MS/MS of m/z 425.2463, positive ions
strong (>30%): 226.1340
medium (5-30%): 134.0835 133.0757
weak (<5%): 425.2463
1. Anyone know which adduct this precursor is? [M+H]+
2. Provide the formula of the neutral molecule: C26H28N6
3. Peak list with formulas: 226.1340 C14H16N3+; 134.0835 C8H10N2+; 133.0757 C8H9N2+
4. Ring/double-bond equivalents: 16
5. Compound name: TPEN
6. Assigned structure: c1ccc(CN(CCN(Cc2ccccn2)Cc2ccccn2)Cc2ccccn2)nc1
7. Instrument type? Orbitrap ID-X
8. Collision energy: NCE 20%
